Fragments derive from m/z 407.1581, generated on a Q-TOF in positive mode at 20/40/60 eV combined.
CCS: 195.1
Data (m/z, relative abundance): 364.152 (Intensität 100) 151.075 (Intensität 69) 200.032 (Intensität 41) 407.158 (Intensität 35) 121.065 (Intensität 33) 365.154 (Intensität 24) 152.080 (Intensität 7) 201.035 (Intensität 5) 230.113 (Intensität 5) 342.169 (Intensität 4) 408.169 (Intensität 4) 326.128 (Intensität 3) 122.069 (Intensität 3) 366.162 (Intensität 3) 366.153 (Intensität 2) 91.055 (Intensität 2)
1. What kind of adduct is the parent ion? [M+Na]+
2. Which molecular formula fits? C21H24N2O5
3. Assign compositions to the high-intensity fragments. 364.152 C20H23NNaO4+; 200.032 C9H7NNaO3+; 151.075 C9H11O2+
4. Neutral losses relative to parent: CHNO (isocyanic acid) to 364.152
5. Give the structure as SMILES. O(C)c1cc(OC)ccc1CN1C(=O)NC2CC1(C)Oc1c(OC)cccc12
